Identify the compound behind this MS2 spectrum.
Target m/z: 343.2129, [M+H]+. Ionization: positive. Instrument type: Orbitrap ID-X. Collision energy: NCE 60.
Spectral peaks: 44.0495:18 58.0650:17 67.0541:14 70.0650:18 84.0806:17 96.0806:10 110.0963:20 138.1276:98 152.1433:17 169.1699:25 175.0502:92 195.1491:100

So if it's [M+H]+, the molecule itself is 343.2129 - 1.0073 = 342.2056 Da.
Got 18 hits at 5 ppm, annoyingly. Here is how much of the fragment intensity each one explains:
C19H26N4O2 +0.1 ppm, 100%
C10H28FN8O2P -0.2 ppm, 100%
C16H27FN4O3 -3.2 ppm, 79%
Rather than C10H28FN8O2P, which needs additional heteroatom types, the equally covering C19H26N4O2 is selected (+0.1 ppm, RDBE 9).
Key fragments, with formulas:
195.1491 C11H19N2O+, loss of C8H8N2O
175.0502 C9H7N2O2+, loss of C10H20N2
169.1699 C10H21N2+, loss of C9H6N2O2
138.1276 C9H16N+, loss of C10H11N3O2
110.0963 C7H12N+, loss of C12H15N3O2
The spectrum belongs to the C19H26N4O2 compound Cc1nc2c(NC(=O)N3CCCC4(CCN(C)CC4)C3)cccc2o1.
